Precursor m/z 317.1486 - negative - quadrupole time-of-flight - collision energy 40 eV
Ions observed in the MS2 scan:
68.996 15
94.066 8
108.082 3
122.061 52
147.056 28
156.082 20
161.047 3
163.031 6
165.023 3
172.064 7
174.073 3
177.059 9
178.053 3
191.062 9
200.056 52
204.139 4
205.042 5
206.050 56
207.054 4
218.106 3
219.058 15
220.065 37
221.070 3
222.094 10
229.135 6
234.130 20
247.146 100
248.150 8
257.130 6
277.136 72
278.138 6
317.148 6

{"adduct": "[M-H]-", "formula": "C15H21F3N2O2", "smiles": "CCc1cc(C(=O)NC(CC(C)(C)C)C(F)(F)F)cc(=O)[nH]1", "name": "6-ethyl-2-oxo-N-(1,1,1-trifluoro-4,4-dimethylpentan-2-yl)-1,2-dihydropyridine-4-carboxamide"}
